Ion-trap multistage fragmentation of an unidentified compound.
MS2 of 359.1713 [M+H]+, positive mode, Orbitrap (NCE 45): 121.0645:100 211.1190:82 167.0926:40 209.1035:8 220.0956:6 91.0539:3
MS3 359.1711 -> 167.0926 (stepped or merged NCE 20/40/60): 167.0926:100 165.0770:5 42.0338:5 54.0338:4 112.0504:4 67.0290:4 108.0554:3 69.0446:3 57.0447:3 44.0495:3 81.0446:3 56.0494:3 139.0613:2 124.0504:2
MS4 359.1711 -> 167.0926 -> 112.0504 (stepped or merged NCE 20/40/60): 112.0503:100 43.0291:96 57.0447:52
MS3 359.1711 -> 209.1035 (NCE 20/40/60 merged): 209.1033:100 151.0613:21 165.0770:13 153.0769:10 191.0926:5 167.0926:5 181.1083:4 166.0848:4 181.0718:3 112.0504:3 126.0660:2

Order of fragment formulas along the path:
C18H23N4O4+ -(C11H12O3)-> C7H11N4O+ -(C3H5N)-> C4H6N3O+
C18H23N4O4+ -(C9H10O2)-> C9H13N4O2+
Formula: C18H22N4O4
Smiles: COc1cccc(CC(=O)Nc2cnn(C)c(=O)c2N2CCOCC2)c1
